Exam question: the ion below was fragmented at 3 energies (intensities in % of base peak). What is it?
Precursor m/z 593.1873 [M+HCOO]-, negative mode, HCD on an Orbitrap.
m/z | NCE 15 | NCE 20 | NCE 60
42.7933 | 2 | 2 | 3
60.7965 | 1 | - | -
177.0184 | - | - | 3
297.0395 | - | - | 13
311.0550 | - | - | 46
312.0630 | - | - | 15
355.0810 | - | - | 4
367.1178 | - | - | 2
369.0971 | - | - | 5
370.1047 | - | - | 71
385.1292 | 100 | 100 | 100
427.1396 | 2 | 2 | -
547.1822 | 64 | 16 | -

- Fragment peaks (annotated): 547.1822 C27H31O12-, 385.1292 C21H21O7-, 370.1047 C20H18O7-, 312.0630 C17H12O6-, 311.0550 C17H11O6-, 297.0395 C16H9O6-
- Assigned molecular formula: C27H32O12
- 2D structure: COc1ccc(-c2oc3c(CCC(C)(C)O)c(OC4OC(CO)C(O)C(O)C4O)cc(O)c3c(=O)c2O)cc1
- Compound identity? Maohuoside A
